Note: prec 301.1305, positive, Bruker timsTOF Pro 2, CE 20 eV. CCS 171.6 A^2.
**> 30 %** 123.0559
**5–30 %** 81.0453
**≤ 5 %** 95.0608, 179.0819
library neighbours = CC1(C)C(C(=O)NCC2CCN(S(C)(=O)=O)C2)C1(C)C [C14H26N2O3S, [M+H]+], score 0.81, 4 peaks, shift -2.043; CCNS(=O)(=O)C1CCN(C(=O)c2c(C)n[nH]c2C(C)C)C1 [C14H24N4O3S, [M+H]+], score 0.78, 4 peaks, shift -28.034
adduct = [M+H]+
formula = C15H16N4O3
fragments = 95.0608 C5H7N2+; 81.0453 C4H5N2+
smiles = c1nc(CCc2nc(-c3ccc(OC)cc3OC)no2)c[nH]1
